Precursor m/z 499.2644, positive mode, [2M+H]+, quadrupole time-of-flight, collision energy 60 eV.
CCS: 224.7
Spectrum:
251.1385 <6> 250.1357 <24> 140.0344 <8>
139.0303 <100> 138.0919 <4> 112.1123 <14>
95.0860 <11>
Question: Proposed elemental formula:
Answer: C13H16FN3O
Question: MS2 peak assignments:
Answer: 139.0303 C6H4FN2O+; 112.1123 C7H14N+; 95.0860 C7H11+
Question: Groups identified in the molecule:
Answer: urea, pyridine, pyrrolidine, aryl fluoride
Question: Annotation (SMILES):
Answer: O=C(Nc1ccc(F)nc1)N1CCC2(CCC2)C1
